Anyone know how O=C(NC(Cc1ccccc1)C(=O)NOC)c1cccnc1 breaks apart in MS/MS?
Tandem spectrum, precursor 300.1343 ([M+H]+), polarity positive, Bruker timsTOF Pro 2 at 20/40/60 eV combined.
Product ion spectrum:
high, 30-100%: 225.103 [C14H13N2O+]
mid, 5-30%: 78.034 [C5H4N+] 79.042 [C5H5N+] 105.045 [C6H5N2+] 106.029 [C6H4NO+] 120.081 [C8H10N+] 134.048 [C7H6N2O+] 149.035 196.077 300.134 [C16H18N3O3+]
low, 0-5%: 80.050 [C5H6N+] 108.045 [C6H6NO+] 123.056 [C6H7N2O+] 180.082 198.092 268.108 [C15H14N3O2+]
Collision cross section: 174.0
